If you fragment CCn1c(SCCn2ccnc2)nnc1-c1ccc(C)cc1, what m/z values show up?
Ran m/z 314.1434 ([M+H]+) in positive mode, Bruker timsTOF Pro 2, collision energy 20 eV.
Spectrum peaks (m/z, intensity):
95.0615/0.06 (C5H7N2+)|127.0335/0.06 (C5H7N2S+)|188.1191/0.05 (C11H14N3+)|218.0757/0.04 (C11H12N3S+)|246.1068/1.00 (C13H16N3S+)|314.1441/0.06 (C16H20N5S+).
